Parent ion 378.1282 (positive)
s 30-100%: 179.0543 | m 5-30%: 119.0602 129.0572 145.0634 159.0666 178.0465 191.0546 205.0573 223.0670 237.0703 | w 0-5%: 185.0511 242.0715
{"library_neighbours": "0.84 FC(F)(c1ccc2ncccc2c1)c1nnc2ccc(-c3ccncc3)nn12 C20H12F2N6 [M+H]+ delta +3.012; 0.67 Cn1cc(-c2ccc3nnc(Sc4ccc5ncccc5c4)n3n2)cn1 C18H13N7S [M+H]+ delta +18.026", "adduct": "[M+H]+", "candidate_formulas": "C12H28ClN3O4S2 (-0.1 ppm), C18H17F6NO (-1.4 ppm), C19H13F2N7 (+2.3 ppm), C13H29ClNO5PS (+4.4 ppm); 57 CHNOPSFCl formulas within 5 ppm", "formula": "C19H13F2N7", "precursor_ion": "C19H14F2N7+", "fragments": "179.0543 C10H7F2N+; 178.0465 C10H6F2N+", "rdbe": "16", "class": "Organoheterocyclic compounds > Quinolines and derivatives", "groups": "benzene ring, pyridine, pyrazole", "smiles": "Cn1cc(-c2ccc3nnc(C(F)(F)c4ccc5ncccc5c4)n3n2)cn1", "instrument": "Orbitrap ID-X", "collision_energy": "NCE 60"}
